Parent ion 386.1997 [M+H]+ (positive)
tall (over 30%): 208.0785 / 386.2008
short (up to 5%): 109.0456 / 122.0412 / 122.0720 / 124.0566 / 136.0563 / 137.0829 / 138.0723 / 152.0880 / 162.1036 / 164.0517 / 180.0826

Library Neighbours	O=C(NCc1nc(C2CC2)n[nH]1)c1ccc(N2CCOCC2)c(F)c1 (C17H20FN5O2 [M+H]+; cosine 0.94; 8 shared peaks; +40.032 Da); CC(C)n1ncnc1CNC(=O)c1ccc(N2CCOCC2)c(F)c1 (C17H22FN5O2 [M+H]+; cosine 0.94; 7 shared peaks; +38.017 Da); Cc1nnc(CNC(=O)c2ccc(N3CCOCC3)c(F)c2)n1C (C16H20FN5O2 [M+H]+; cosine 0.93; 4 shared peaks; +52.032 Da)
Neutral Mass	385.1914
Formula	C20H24FN5O2
Smiles	O=C(NCc1nnc(C2CC2)n1C1CC1)c1ccc(N2CCOCC2)c(F)c1
Instrument	Bruker timsTOF Pro 2
Collision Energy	stepped 20/40/60 eV
Ccs	202.8
